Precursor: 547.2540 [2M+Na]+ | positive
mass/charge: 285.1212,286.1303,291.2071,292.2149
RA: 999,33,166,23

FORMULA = C14H18N2O3
FRAGMENTS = 285.1212 C14H18N2NaO3+
SMILES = CN(C)C(=O)c1ccc(NC(=O)C2CCCO2)cc1
INSTRUMENT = Bruker timsTOF Pro 2
COLLISION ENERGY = 20/40/60 eV combined
CCS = 237.1
